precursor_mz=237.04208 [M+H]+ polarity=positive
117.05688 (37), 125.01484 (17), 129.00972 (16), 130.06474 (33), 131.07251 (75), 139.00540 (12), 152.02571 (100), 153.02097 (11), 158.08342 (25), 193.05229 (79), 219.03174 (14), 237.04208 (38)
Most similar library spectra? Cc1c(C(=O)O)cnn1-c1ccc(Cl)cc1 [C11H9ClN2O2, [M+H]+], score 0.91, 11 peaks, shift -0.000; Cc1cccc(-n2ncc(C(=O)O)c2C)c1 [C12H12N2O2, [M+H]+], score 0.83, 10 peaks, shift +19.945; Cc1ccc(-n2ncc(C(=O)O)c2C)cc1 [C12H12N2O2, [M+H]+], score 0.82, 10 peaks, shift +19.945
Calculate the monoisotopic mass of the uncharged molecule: 236.0353
Candidate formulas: C10H9N2O3P (-1.2 ppm), C6H10Cl2N6 (+1.7 ppm), C11H9ClN2O2 (-1.9 ppm), C9H13FO2S2 (+3.0 ppm), C6H6F2N4O4 (-3.8 ppm); 11 CHNOPSFCl formulas within 5 ppm
Anyone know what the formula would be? C11H9ClN2O2
Write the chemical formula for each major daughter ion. 219.03174 C11H8ClN2O+; 193.05229 C10H10ClN2+; 158.08342 C10H10N2+; 125.01484 C7H6Cl+
Which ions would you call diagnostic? 125.01484 = chlorobenzyl
Proposed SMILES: Cc1c(C(=O)O)cnn1-c1cccc(Cl)c1
Name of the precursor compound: 1-(3-chlorophenyl)-5-methyl-1H-pyrazole-4-carboxylic acid
Which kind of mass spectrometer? Orbitrap ID-X
CE: NCE 45
